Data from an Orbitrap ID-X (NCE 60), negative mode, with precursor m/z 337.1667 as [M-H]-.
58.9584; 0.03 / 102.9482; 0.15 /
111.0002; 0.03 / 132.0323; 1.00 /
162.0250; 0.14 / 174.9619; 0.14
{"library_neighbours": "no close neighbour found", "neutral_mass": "338.1743", "formula": "C19H22N4O2", "fragments": "132.0323 C7H4N2O-"}
